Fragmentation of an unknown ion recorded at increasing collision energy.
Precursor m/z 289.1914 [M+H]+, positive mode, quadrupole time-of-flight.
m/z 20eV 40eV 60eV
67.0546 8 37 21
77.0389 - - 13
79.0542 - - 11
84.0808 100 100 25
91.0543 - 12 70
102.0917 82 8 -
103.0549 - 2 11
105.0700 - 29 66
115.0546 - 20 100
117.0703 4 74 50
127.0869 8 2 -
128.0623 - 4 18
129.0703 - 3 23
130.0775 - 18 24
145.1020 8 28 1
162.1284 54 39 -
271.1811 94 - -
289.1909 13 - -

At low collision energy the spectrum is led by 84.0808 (C5H10N+); at high energy, 115.0546 (C9H7+) takes over.
{"fragments": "271.1811 C17H23N2O+, 162.1284 C11H16N+, 145.1020 C11H13+, 130.0775 C10H10+, 129.0703 C10H9+, 128.0623 C10H8+, 117.0703 C9H9+, 115.0546 C9H7+", "formula": "C17H24N2O2", "smiles": "Cc1ccccc1C1(CNC(=O)NCC2(O)CCC2)CC1"}
